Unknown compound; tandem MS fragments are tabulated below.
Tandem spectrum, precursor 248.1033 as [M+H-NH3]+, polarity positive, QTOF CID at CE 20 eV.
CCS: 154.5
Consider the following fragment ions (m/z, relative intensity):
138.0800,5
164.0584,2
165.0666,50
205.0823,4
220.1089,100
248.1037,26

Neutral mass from [M+H-NH3]+: 248.1033 + 16.0193 = 264.1226 Da.
Accurate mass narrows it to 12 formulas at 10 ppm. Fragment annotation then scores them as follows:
C12H16N4O3 +1.3 ppm, 98%
C9H17FN4O4 -3.1 ppm, 65%
C7H17ClN8O +4.5 ppm, 98%
Fragment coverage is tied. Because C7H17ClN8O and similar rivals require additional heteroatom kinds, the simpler C12H16N4O3 is chosen (+1.3 ppm; RDBE 7).
Proposed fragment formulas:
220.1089 C11H14N3O2+, loss of carbon monoxide (CO)
165.0666 C8H9N2O2+, loss of C4H5NO
138.0800 C7H10N2O+, loss of C5H4NO2
Likely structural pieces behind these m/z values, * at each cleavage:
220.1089 *C1(NC(=O)Nc2cc(C)cnc2OC)CC1
165.0666 *C(=O)Nc1cc(C)cnc1OC
138.0800 *Nc1cc(C)cnc1OC
Best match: COc1ncc(C)cc1NC(=O)NC1(C(N)=O)CC1 [C12H16N4O3]
